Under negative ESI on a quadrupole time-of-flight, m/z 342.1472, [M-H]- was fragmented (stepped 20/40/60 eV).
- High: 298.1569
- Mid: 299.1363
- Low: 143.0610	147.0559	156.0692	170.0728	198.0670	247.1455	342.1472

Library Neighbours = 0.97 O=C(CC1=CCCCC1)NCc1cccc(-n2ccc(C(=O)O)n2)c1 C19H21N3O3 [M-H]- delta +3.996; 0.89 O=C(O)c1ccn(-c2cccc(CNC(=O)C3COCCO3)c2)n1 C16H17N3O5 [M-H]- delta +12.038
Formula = C18H21N3O4
Rdbe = 10
Groups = carboxylic acid, amide, benzene ring, pyrazole
Smiles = C1CCC(CC(=O)NCc2cccc(-n3ccc(C(=O)O)n3)c2)OC1
